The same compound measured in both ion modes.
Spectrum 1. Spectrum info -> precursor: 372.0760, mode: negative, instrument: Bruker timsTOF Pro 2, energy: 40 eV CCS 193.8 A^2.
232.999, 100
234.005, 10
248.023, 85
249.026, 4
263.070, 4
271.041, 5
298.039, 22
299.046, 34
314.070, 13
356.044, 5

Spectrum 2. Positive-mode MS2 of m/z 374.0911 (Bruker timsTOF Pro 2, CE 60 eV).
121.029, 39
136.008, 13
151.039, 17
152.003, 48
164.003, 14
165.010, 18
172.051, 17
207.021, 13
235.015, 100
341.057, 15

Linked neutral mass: 373.0833 from 372.0760 as [M-H]-, 373.0838 from 374.0911 as [M+H]+
Q: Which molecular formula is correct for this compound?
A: C18H16ClN3O4
Q: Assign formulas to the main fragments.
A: from the [M-H]- precursor, 356.044 C17H11ClN3O4-, 314.070 C16H13ClN3O2-, 298.039 C15H9ClN3O2-, 248.023 C11H7ClN3O2-
Q: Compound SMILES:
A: COc1ccc(Cl)cc1-c1cc(NC(=O)c2occ3c2CCOC3)[nH]n1
